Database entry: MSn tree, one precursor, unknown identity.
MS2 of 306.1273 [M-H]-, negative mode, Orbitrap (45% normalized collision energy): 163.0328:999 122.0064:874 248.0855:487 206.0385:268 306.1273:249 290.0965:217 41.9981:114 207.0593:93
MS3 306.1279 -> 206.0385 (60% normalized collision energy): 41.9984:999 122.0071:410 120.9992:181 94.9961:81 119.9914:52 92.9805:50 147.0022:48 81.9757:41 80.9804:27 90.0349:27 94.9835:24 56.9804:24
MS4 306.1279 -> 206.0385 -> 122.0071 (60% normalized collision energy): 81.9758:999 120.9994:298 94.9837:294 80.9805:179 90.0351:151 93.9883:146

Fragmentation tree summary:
C15H20N3O2S- -(C6H12O)-> C9H8N3OS-
Q: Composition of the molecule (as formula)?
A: C15H21N3O2S
Q: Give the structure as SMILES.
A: Cc1nc(-c2c[nH]c(C(=O)NC(C)(C)C(C)(C)O)c2)cs1
